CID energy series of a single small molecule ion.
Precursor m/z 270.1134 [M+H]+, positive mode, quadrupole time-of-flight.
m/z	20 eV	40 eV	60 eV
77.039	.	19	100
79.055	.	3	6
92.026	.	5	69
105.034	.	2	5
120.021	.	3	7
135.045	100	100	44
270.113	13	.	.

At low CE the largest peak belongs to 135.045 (C8H7O2+); by high CE, 77.039 (C6H5+) is largest.
Question: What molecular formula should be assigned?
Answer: C16H15NO3
Question: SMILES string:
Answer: COc1ccccc1C(=O)N1CCOc2ccccc21
